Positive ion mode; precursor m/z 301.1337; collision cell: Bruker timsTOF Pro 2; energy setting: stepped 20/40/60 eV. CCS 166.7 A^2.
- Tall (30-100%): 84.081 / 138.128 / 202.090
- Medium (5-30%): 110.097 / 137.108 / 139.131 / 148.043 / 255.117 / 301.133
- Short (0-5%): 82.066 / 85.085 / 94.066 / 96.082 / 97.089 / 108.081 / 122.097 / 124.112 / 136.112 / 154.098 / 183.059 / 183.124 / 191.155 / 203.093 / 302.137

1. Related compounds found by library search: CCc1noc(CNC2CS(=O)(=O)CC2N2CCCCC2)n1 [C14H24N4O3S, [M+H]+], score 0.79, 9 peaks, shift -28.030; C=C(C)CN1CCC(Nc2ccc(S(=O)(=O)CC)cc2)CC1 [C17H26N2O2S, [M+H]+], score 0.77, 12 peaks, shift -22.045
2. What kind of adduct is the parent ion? [M+H]+
3. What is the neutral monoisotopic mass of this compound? 300.1256
4. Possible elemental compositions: C12H20N4O3S (+2.7 ppm), C9H24N4O3S2 (-8.5 ppm), C12H23ClF2N2S (+8.6 ppm), C15H22FO3P (-8.8 ppm); 36 CHNOPSFCl formulas within 10 ppm
5. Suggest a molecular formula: C12H20N4O3S
6. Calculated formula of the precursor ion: C12H21N4O3S+
7. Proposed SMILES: O=S(=O)(CC1CC1)N1CCCC(n2cc(CO)nn2)C1
